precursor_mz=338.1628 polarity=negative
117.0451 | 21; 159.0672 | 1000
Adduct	[M-H]-
Neutral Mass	339.1695
Candidate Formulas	C15H30FNO2S2 (-0.4 ppm), C18H21N5O2 (+1.6 ppm), C18H29NOS2 (+3.0 ppm), C15H25ClF3N3 (+3.4 ppm); 33 CHNOPSFCl formulas within 10 ppm
Formula	C18H21N5O2
Fragments	159.0672 C8H7N4-
Smiles	c1cccc(NC(=O)C2CC(=O)N(C3CCCC3)C2)c1-c1nnc[nH]1
Instrument	Bruker timsTOF Pro 2
Collision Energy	60 eV
Ccs	182.7
